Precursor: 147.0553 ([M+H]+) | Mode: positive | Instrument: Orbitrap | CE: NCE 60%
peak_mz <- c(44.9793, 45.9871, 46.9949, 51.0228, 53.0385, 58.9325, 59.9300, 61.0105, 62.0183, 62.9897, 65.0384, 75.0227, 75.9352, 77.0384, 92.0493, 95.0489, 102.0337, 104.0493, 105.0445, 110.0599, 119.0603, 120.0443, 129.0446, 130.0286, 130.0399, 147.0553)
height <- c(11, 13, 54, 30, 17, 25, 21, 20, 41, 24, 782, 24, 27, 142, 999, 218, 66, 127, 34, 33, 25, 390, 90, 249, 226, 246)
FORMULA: C8H6N2O
NAME: 4-Hydroxyquinazoline
SMILES: O=c1nc[nH]c2ccccc12
